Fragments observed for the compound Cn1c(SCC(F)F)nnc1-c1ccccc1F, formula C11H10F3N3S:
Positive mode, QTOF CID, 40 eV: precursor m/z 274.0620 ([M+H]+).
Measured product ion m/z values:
274.063 13
210.040 13
209.042 60
208.035 85
190.044 100
189.036 8
136.056 56
122.040 11
